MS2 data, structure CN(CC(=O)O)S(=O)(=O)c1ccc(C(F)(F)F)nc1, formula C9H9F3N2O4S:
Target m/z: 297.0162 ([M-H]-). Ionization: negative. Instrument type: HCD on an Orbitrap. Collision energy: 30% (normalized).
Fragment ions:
strong (>30%): 146.0218 [C6H3F3N-] 209.9835
medium (5-30%): 64.9698 [HO2S-] 162.0167
weak (<5%): 190.0116 239.0103 [C7H6F3N2O2S-]
